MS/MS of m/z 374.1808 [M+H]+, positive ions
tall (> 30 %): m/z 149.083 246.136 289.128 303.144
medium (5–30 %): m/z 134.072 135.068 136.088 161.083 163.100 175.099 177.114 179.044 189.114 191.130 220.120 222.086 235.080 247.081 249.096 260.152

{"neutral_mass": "373.1726", "formula": "C16H22F3N5O2", "fragments": "303.144 C13H18F3N4O+; 289.128 C12H16F3N4O+; 247.081 C9H10F3N4O+; 235.080 C8H10F3N4O+; 161.083 C8H9N4+", "smiles": "CN1CCN(c2cc(N3CC(C(F)(F)F)OC(C)(C)C3)ncn2)CC1=O", "instrument": "Bruker timsTOF Pro 2", "collision_energy": "60 eV", "ccs": "190.9"}
